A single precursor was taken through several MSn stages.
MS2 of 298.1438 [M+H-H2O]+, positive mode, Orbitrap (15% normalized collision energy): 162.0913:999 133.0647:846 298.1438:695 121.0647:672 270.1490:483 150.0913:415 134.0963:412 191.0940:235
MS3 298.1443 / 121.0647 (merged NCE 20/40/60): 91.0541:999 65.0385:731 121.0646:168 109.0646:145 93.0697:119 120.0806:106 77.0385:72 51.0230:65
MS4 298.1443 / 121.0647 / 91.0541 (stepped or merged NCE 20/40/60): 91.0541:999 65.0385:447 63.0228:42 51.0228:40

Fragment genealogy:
C18H20NO3+, minus C10H11NO2 gives C8H9O+, minus CH2O gives C7H7+
{"formula": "C18H21NO4", "smiles": "C1CC1C(O)(CNC(=O)COc1ccccc1C)c1ccco1"}
